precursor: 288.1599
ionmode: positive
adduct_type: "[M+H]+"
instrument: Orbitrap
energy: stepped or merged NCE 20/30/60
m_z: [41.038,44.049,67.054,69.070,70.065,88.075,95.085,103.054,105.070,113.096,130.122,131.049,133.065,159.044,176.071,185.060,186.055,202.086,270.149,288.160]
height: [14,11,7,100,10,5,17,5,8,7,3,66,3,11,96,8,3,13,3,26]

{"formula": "C17H21NO3", "groups": "amide; benzene ring; furan", "smiles": "CC1CC(NC(=O)Cc2coc3ccccc23)CC(C)O1"}
